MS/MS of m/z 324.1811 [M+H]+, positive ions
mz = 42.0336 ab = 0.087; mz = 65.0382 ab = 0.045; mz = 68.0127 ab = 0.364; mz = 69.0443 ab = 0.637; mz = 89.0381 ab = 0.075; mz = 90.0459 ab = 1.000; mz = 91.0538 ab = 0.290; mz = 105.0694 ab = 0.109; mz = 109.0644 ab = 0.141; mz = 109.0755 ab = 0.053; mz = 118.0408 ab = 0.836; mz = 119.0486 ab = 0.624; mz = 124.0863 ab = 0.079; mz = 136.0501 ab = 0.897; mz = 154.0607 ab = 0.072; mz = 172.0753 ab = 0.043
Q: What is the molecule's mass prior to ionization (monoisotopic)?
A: 323.1746
Q: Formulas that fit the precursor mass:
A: C18H29NS2 (-1.0 ppm), C17H25NO5 (+1.7 ppm), C18H21N5O (-2.4 ppm); 12 CHNOPSFCl formulas within 5 ppm
Q: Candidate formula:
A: C18H21N5O
Q: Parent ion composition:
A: C18H22N5O+
Q: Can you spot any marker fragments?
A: 91.0538 = benzyl/tropylium
Q: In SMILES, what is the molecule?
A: Cc1cc(C)n(Cc2cccc(C(=O)Nc3c(C)n[nH]c3C)c2)n1
Q: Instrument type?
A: Orbitrap ID-X
Q: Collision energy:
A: NCE 60%
